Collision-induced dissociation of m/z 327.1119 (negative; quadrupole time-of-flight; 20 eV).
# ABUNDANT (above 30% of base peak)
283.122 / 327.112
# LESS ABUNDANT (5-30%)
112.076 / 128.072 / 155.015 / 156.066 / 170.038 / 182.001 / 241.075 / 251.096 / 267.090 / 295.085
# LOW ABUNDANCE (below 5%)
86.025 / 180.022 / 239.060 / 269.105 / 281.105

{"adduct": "[M-H]-", "formula": "C15H21ClN2O4", "groups": "carboxylic acid, amide, methoxy, tertiary amine, benzene ring, aryl chloride", "smiles": "COc1cc(Cl)c(C)cc1NC(=O)CN(CC(=O)O)C(C)C"}
